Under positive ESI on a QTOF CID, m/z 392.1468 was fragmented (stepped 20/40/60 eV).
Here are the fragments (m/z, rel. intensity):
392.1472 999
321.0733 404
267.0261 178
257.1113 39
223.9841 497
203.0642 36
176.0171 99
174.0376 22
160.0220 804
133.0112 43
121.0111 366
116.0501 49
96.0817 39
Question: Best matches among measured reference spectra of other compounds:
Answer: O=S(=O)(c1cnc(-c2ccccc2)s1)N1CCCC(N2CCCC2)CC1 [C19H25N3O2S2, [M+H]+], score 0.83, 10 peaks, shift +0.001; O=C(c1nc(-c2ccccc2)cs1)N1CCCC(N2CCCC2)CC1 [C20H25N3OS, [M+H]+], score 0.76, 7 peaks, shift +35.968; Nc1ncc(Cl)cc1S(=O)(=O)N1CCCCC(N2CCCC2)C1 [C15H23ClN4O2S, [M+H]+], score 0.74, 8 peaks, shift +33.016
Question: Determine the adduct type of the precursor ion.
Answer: [M+H]+
Question: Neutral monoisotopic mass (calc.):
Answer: 391.1388
Question: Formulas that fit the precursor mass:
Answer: C16H26NO8P (-0.2 ppm), C19H25N3O2S2 (+1.8 ppm), C18H24F3NO3S (-8.6 ppm); 120 CHNOPSFCl formulas within 10 ppm
Question: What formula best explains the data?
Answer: C19H25N3O2S2
Question: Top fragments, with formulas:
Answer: 321.0733 C15H17N2O2S2+; 223.9841 C9H6NO2S2+; 160.0220 C9H6NS+
Question: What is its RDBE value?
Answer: 9
Question: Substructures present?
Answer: tertiary amine, sulfonamide, benzene ring, pyrrolidine, thiazole
Question: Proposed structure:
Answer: C1CC(N2CCCC2)CCN(S(=O)(=O)c2csc(-c3ccccc3)n2)C1
Question: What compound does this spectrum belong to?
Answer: 1-[(2-phenyl-1,3-thiazol-4-yl)sulfonyl]-4-(pyrrolidin-1-yl)azepane
